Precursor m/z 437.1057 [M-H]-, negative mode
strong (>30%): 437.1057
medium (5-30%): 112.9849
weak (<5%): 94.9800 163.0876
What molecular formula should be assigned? C19H23ClN4O4S
How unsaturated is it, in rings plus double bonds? 10
Which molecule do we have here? N-(5-CHLORO-2-METHYLPHENYL)-2-[N-METHYL5-(PYRROLIDINE-1-CARBONYL)-1H-PYRROLE-3-SULFONAMIDO]ACETAMIDE
In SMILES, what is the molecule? N(C(=O)CN(C)S(=O)(=O)c1c[nH]c(C(=O)N2CCCC2)c1)c1cc(Cl)ccc1C
Instrument: Orbitrap ID-X
Collision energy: 20% (normalized)
